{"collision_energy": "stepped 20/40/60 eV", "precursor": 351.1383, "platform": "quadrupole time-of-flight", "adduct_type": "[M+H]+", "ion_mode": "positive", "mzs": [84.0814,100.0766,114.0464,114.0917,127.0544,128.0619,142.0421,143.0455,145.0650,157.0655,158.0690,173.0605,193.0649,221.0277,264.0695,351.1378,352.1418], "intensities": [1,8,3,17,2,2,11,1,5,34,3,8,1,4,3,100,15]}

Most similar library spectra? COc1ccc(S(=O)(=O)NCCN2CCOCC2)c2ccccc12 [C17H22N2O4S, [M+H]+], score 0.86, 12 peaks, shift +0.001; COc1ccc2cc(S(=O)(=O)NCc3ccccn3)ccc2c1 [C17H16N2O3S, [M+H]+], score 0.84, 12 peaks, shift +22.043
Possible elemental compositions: C20H21F3S (-1.7 ppm), C14H20F6O3 (-1.8 ppm), C17H22N2O4S (+2.8 ppm), C20H19ClN4 (+3.4 ppm), C10H23FN2O10 (-7.6 ppm); 81 CHNOPSFCl formulas within 10 ppm
State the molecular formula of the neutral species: C17H22N2O4S
RDBE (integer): 8
SMILES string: COc1ccc2cc(S(=O)(=O)NCCN3CCOCC3)ccc2c1
